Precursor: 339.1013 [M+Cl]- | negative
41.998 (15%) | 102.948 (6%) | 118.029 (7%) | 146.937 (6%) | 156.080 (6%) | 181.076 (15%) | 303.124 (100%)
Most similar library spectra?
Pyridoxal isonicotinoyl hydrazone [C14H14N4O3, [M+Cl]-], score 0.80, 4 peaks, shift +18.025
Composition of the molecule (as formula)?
C18H16N4O
In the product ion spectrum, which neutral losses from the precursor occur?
ClH (hydrogen chloride) to 303.124
Assigned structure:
Cc1ccc2nc(C)c(C(=O)NN=Cc3cccnc3)cc2c1
MS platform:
Orbitrap ID-X
CE:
merged NCE 15/20/60
